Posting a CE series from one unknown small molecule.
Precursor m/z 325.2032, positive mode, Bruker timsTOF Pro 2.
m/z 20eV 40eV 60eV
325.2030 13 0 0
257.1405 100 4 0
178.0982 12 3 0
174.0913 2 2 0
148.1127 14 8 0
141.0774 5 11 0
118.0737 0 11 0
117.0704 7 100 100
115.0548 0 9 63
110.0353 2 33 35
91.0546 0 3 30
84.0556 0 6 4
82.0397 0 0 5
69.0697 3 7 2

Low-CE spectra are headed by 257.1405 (C14H17N4O+); high-CE spectra are headed by 117.0704 (C9H9+).
ADDUCT	[M+H]+
FRAGMENTS	257.1405 C14H17N4O+; 178.0982 C9H12N3O+; 148.1127 C10H14N+; 141.0774 C5H9N4O+; 117.0704 C9H9+; 115.0548 C9H7+; 110.0353 C4H4N3O+; 91.0546 C7H7+
FORMULA	C19H24N4O
SMILES	CC(C1CC1)n1cc(NC(=O)N(C)C2Cc3ccccc3C2)cn1
NAME	3-[1-(1-cyclopropylethyl)-1H-pyrazol-4-yl]-1-(2,3-dihydro-1H-inden-2-yl)-1-methylurea
